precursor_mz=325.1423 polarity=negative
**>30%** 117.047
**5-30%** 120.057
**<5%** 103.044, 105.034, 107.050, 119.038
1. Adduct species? [M-H]-
2. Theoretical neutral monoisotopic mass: 326.1491
3. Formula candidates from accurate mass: C8H20ClFN10O (+0.5 ppm), C16H18N6O2 (+1.4 ppm), C14H31O2PS2 (-2.2 ppm), C13H24F2N2O3S (+6.2 ppm), C16H20F6 (+8.1 ppm); 47 CHNOPSFCl formulas within 10 ppm
4. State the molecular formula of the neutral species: C16H18N6O2
5. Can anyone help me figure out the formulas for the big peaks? 120.057 C6H6N3-, 117.047 C7H5N2-
6. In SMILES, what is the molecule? CN(CC1OCCC1c1ncn[nH]1)C(=O)c1cnc2ccccn12
7. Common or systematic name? N-methyl-N-{[(2S,3S)-3-(1H-1,2,4-triazol-5-yl)oxolan-2-yl]methyl}imidazo[1,2-a]pyridine-3-carboxamide
8. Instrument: Bruker timsTOF Pro 2
9. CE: 60 eV
10. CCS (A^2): 173.8
